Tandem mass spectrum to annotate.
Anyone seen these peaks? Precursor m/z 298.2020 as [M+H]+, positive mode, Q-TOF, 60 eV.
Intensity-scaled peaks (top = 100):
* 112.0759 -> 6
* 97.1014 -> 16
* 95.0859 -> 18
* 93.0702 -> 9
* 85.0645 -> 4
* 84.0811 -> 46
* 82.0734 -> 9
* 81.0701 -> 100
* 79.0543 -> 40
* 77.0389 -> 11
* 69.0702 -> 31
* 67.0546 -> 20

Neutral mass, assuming [M+H]+: 298.2020 - 1.0073 = 297.1947 Da.
Mass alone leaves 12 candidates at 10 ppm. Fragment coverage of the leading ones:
C17H23N5 -2.1 ppm, 97%
C16H27NO4 +2.4 ppm, 97%
C14H24FN5O -5.9 ppm, 97%
C17H28FNS +7.0 ppm, 94%
C16H28ClN3 -8.3 ppm, 95%
Candidates C16H27NO4 and C17H23N5 explain the spectrum equally; C16H27NO4 is correct (+2.4 ppm, RDBE 4).
Sub-formulas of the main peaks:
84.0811 C5H10N+, loss of C11H18O4; tetrahydropyridinium (piperidine type)
81.0701 C6H9+, loss of C10H19NO4
79.0543 C6H7+, loss of C10H21NO4
69.0702 C5H9+, loss of C11H19NO4
67.0546 C5H7+, loss of C11H21NO4
Our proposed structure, CC(C)(CC1CCOCC1)C(=O)N1CCCC(C(=O)O)C1, matches the formula C16H27NO4.
